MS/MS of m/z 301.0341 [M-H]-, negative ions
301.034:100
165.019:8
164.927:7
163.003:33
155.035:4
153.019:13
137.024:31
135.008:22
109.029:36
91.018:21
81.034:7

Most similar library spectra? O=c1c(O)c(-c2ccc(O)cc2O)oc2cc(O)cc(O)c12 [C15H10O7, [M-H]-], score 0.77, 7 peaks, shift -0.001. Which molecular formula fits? C15H10O7. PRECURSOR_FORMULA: C15H9O7-. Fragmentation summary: 109.029 C6H5O2-, 91.018 C6H3O-, 81.034 C5H5O-. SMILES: Oc1c(-c2cc(O)c(O)c(O)c2)oc2cc(O)ccc2c1=O. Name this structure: Robinetin. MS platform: Orbitrap ID-X. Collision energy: NCE 20/30/60 merged.
